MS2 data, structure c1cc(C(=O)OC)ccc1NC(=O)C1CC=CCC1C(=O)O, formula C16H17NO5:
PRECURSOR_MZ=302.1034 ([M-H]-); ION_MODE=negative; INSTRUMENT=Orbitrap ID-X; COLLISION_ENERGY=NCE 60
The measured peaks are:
91.0421 ... 36; 107.0496 ... 9; 135.0318 ... 100; 150.0552 ... 70
151.0392 ... 2
